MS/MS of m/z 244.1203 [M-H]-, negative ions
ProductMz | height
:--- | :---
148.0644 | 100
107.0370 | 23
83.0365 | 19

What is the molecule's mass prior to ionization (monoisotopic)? 245.1277
Candidate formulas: C12H15N5O (-0.3 ppm), C12H23NS2 (+1.6 ppm), C7H15F4N5 (+5.0 ppm), C11H19NO5 (+5.1 ppm), C11H20ClN3O (-7.8 ppm); 8 CHNOPSFCl formulas within 10 ppm
Composition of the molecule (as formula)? C12H15N5O
Give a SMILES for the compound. Cc1cc(NC2C=CC(CO)C2)n2ncnc2n1
MS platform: Bruker timsTOF Pro 2
CE: 40 eV
Collision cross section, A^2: 167.9
